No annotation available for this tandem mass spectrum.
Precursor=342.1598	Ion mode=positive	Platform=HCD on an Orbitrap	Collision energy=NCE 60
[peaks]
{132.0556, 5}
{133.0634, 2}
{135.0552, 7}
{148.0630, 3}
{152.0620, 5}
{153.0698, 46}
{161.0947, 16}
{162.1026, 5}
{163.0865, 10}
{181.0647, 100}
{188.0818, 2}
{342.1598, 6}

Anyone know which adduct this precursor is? [M+H]+. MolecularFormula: C22H19N3O. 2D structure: c1ccc(-c2ccccc2C(=O)Nc2ccc3c(c2)ncn3CC)cc1.
